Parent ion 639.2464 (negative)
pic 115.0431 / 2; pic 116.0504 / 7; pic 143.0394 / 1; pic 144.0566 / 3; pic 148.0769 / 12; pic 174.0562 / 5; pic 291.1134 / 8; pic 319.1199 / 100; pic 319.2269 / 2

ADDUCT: [2M-H]-
NEUTRAL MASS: 320.1273
FORMULA: C18H16N4O2
PRECURSOR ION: C36H31N8O4-
SMILES: O=C(c1ccc(-n2ccnn2)cc1)N1CCCc2cccc(O)c21
INSTRUMENT: Bruker timsTOF Pro 2
COLLISION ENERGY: stepped 20/40/60 eV
CCS: 243.8
